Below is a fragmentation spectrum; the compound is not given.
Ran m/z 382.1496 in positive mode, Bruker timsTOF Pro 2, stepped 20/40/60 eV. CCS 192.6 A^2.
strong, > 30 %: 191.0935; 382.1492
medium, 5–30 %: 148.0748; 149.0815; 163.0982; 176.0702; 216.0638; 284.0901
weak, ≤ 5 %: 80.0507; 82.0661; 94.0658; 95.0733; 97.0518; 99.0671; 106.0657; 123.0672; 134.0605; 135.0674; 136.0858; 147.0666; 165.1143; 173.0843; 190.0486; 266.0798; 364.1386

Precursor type [M+H]+; M(neutral) = 382.1496 - 1.0073 = 381.1423 Da.
100 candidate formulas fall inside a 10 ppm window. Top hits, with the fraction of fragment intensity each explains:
C14H19F4N5O3 -0.2 ppm, 100%
C13H20N9O3P -0.9 ppm, 100%
C14H20ClN9O2 -1.4 ppm, 100%
C17H18F3N5O2 +2.8 ppm, 100%
C19H19N5O4 -3.6 ppm, 100%
Both C17H18F3N5O2 and C19H19N5O4 annotate the same product ions, yet the formula is C17H18F3N5O2 (+2.8 ppm, RDBE 10).
Subformula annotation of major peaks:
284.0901 C14H13F3NO2+, loss of C3H6N4
266.0798 C14H11F3NO+, loss of C3H8N4O
216.0638 C10H9F3NO+, loss of C7H10N4O
176.0702 C10H10NO2+, loss of C7H9F3N4
163.0982 C8H11N4+, loss of C9H8F3NO2
149.0815 C7H9N4+, loss of C10H10F3NO2
148.0748 C9H10NO+, loss of C8H9F3N4O
136.0858 C7H10N3+, loss of C10H9F3N2O2
99.0671 C3H7N4+, loss of C14H12F3NO2
Output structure CC1=C(C(=O)Nc2ccc(OCC(F)(F)F)cc2)C(C)n2ncnc2N1C, formula C17H18F3N5O2.
